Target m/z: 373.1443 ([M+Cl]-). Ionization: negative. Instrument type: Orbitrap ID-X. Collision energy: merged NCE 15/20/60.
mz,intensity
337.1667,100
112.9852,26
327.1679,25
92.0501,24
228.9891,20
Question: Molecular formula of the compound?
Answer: C19H22N4O2
Question: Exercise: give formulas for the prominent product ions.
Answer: 337.1667 C19H21N4O2-, 92.0501 C6H6N-
Question: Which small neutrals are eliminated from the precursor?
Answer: ClH (hydrogen chloride) to 337.1667
Question: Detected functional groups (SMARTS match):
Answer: amide, urea, benzene ring, pyridine, pyrrolidine
Question: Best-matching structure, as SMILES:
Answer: CCNC(=O)c1ccc(NC(=O)N2CCCC2c2cccnc2)cc1
